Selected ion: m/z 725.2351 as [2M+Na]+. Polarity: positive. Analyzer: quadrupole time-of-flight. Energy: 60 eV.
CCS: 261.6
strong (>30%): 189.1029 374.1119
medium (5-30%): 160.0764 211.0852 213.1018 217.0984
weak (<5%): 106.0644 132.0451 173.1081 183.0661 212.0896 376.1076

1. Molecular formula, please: C19H17N3O4
2. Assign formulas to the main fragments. 374.1119 C19H17N3NaO4+, 211.0852 C11H12N2NaO+, 189.1029 C11H13N2O+, 160.0764 C10H10NO+
3. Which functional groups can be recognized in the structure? amide; lactam; benzene ring; furan
4. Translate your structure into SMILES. CN(C(=O)c1cc(-c2ccco2)on1)C1CCN(c2ccccc2)C1=O
